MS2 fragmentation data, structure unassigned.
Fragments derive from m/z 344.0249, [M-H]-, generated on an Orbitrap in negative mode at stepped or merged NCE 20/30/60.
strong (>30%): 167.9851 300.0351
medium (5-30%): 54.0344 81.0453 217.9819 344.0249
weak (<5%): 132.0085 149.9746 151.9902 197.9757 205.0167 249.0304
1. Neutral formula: C13H10ClF2N3O4
2. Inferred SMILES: FC(F)Oc1ccc(NC(=O)c2c(C(=O)O)cnn2C)cc1Cl
